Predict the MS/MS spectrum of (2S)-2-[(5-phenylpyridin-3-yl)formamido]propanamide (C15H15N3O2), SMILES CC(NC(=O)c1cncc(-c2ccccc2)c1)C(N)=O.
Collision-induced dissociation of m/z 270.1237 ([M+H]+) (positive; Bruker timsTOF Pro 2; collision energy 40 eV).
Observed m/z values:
strong (>30%): 225.103 [C14H13N2O+] 210.080 [C13H10N2O+] 182.060 [C12H8NO+] 155.073 [C11H9N+] 154.066 [C11H8N+]
medium (5-30%): 208.076 [C14H10NO+] 207.093 [C14H11N2+] 198.092 196.076 [C13H10NO+] 184.076 [C12H10NO+] 182.083 [C12H10N2+] 180.082 168.080 127.055
weak (<5%): 197.108 [C13H13N2+] 129.071
CCS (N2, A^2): 169.8
